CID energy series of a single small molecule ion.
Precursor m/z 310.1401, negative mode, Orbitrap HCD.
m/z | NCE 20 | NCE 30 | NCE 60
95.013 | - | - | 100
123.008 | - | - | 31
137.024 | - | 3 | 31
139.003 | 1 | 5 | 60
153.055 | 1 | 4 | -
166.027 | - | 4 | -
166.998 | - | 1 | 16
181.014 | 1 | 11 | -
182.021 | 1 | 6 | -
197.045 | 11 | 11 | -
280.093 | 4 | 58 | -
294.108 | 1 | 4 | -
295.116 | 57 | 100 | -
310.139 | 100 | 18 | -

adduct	[M-H]-
formula	C14H21N3O5
class	Benzenoids > Benzene and substituted derivatives > Benzoic acids and derivatives
smiles	COc1cc(C(=O)OCCCCN=C(N)N)cc(OC)c1O
name	Leonurine
main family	Lamiaceae
